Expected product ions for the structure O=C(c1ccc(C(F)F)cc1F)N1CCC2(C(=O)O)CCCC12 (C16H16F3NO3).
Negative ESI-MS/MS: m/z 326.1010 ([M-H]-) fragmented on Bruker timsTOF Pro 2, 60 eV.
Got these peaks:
85.0095 [141]
105.0153 [467]
125.0210 [999] [C7H3F2-]
145.0272 [135] [C7H4F3-]
Ion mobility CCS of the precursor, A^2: 175.2
